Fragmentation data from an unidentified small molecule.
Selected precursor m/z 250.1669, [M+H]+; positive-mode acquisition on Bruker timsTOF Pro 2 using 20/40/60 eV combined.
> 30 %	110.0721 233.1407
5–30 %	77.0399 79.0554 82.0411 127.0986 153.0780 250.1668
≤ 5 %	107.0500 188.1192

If [M+H]+ is correct, the neutral compound is 250.1669 - 1.0073 = 249.1596 Da.
10 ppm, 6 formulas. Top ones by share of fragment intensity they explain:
C9H20FN5O2 -1.9 ppm, 43%
C12H19N5O +2.7 ppm, 86%
C12H27NS2 +4.5 ppm, 21%
C11H23NO5 +8.0 ppm, 17%
With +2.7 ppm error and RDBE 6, C12H19N5O fits the fragments better than the alternatives.
Fragment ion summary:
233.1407 C12H17N4O+, loss of ammonia (H3N)
153.0780 C6H9N4O+, loss of C6H11N
127.0986 C5H11N4+, loss of C7H9NO
110.0721 C5H8N3+, loss of C7H12N2O
107.0500 C7H7O+, loss of C5H13N5
82.0411 C3H4N3+, loss of C9H16N2O
79.0554 C6H7+, loss of C6H13N5O
77.0399 C6H5+, loss of C6H15N5O
Explained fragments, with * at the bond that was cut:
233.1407 *C1CC(C(=O)NCc2cnn(CC)n2)C2CC12
153.0780 *C(=O)NCc1cnn(CC)n1
127.0986 *NCc1cnn(CC)n1
110.0721 *Cc1cnn(CC)n1
Result: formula C12H19N5O, SMILES CCn1ncc(CNC(=O)C2CC(N)C3CC23)n1
